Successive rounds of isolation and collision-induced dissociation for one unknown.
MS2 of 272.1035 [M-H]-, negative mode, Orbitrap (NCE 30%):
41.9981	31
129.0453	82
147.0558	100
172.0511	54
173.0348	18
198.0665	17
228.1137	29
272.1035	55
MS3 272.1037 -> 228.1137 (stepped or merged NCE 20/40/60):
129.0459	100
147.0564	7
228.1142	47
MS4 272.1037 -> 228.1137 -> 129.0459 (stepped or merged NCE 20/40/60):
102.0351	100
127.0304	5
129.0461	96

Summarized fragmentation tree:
C14H14N3O3- -(CO2)-> C13H14N3O- -(C5H9NO)-> C8H5N2-
formula	C14H15N3O3
smiles	O=C(O)CCCCNC(=O)c1ccc2nccnc2c1
